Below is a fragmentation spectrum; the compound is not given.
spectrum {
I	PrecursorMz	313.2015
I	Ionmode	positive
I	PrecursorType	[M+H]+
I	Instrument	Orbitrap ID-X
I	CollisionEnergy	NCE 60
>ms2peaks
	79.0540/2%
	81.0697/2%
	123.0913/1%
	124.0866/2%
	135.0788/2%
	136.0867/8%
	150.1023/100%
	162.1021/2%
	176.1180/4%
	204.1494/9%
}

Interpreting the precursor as [M+H]+ gives M = 313.2015 - 1.0073, i.e. 312.1942 Da.
Mass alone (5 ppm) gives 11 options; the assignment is C18H24N4O, error -2.5 ppm, RDBE 9.
Subformula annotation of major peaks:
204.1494 C12H18N3+, loss of C6H7NO
176.1180 C10H14N3+, loss of C8H11NO
150.1023 C8H12N3+, loss of C10H13NO
136.0867 C7H10N3+, loss of C11H15NO
Note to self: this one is CCc1cnc(N2CCCC(COc3ccnc(C)c3)C2)nc1, C18H24N4O.
